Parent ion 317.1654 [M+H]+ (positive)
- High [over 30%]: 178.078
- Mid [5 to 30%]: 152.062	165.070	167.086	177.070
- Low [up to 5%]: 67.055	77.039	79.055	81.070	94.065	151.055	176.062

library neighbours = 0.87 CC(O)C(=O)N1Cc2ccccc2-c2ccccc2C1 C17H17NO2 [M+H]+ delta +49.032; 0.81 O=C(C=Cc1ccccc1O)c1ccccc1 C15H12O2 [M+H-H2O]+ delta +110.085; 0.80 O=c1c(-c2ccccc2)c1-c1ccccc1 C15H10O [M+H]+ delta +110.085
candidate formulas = C15H25ClF4 (+0.1 ppm), C21H20N2O (+1.8 ppm), C11H26F2N4S2 (+4.5 ppm), C16H26FO3P (-7.1 ppm); 35 CHNOPSFCl formulas within 10 ppm
formula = C21H20N2O
fragments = 178.078 C14H10+; 177.070 C14H9+; 167.086 C13H11+; 165.070 C13H9+; 152.062 C12H8+
smiles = N#CC1(C(=O)N2Cc3ccccc3-c3ccccc3C2)CCCC1
name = 1-{9-azatricyclo[9.4.0.0,2,7]pentadeca-1(15),2,4,6,11,13-hexaene-9-carbonyl}cyclopentane-1-carbonitrile
instrument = Bruker timsTOF Pro 2
collision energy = 60 eV
ccs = 176.5
